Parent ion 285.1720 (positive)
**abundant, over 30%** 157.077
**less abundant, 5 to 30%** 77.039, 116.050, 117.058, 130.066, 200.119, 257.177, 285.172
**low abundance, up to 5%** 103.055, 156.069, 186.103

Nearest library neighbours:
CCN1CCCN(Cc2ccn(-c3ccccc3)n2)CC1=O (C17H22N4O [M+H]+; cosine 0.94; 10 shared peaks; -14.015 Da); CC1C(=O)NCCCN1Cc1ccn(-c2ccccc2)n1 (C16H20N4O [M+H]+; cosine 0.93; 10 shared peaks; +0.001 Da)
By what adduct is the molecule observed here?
[M+H]+
Theoretical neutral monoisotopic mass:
284.1637
Molecular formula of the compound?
C16H20N4O
Assigned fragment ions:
257.177 C15H21N4+, 200.119 C12H14N3+, 157.077 C10H9N2+
Predicted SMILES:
N1(C)CCCN(Cc2ccn(-c3ccccc3)n2)CC1=O
Instrument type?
Bruker timsTOF Pro 2
Energy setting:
20/40/60 eV combined
Collision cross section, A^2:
164.6
